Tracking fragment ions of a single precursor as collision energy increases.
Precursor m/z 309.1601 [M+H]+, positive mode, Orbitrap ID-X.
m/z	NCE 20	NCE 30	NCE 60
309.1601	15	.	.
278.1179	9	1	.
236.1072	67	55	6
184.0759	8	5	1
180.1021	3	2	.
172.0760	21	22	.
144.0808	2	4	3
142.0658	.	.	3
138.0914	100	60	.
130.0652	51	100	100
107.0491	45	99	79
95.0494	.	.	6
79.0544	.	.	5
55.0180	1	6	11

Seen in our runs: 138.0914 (C8H12NO+) tops the low-energy scan, 130.0652 (C9H8N+) tops the high-energy scan.
Fragments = 172.0760 C11H10NO+; 138.0914 C8H12NO+; 130.0652 C9H8N+; 107.0491 C7H7O+; 55.0180 C3H3O+
Formula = C19H20N2O2
Smiles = CN(Cc1cccc(O)c1)C(=O)CCc1c[nH]c2ccccc12
